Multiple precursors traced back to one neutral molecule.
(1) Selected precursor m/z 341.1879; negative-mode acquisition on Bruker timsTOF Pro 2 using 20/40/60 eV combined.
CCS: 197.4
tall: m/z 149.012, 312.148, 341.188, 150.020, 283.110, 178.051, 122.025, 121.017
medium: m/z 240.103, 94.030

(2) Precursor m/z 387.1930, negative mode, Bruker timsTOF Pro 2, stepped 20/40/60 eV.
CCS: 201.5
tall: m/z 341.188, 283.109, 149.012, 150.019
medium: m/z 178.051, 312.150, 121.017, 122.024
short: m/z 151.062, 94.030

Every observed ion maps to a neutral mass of 342.1952 from 341.1879 as [M-H]-, 342.1948 from 387.1930 as [M+HCOO]-.
{"formula": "C20H26N2O3", "fragments": "from the [M+HCOO]- precursor, 341.188 C20H25N2O3-; 312.150 C18H20N2O3-; 283.109 C16H15N2O3-; 178.051 C9H8NO3-", "smiles": "c1(NC(=O)CNc2cc(C)ccc2C)ccc(OCC)c(OCC)c1"}
